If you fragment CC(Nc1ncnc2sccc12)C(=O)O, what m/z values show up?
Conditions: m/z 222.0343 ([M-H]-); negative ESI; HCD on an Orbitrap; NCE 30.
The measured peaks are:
<mz_values>135.0022 150.0130 163.0208 178.0441 222.0339</mz_values>
<intensity_values>29 43 4 100 8</intensity_values>
<assignment>"C6H3N2S-" "C6H4N3S-" "C7H5N3S-" "C8H8N3S-" "C9H8N3O2S-"</assignment>
